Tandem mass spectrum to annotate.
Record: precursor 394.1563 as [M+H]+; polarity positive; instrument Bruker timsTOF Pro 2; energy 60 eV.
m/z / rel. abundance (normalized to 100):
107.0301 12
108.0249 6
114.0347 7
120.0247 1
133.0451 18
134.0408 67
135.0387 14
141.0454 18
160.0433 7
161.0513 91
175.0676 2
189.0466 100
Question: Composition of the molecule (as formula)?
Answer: C22H20FN3O3
Question: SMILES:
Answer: O=C(c1ccc(-n2cccn2)c(F)c1)N1CCC(C(=O)O)(c2ccccc2)CC1
